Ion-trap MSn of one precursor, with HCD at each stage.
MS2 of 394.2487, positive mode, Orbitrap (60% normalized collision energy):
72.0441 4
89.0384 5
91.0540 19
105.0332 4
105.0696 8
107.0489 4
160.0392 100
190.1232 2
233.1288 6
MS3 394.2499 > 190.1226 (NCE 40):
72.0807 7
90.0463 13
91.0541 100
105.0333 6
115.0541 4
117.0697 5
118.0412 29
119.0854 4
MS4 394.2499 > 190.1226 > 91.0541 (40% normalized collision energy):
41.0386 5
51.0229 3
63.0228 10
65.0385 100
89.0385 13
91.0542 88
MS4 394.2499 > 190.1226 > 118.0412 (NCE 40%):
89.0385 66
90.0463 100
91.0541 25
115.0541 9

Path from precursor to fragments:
C24H32N3O2+ -(C12H16N2O)-> C12H16NO+ -(C5H9NO)-> C7H7+
C24H32N3O2+ -(C12H16N2O)-> C12H16NO+ -(C4H10N)-> C8H6O+
- What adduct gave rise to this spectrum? [M+H]+
- Give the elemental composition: C24H31N3O2
- Write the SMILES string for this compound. C1(C)(C)CN(C(=O)NCc2ccc(C(=O)N(CC)CC)cc2)C1c1ccccc1
